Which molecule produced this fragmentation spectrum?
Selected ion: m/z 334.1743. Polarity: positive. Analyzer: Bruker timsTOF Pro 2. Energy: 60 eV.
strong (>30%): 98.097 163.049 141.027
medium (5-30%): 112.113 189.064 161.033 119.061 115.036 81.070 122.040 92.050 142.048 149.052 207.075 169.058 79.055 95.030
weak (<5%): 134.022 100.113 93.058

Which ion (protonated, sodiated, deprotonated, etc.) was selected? [M+H]+
Q: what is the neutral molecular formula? C15H22F3N3O2
Can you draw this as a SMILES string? FC(F)(F)c1nn(CC(=O)N2CCCCCC2)cc1CCCO
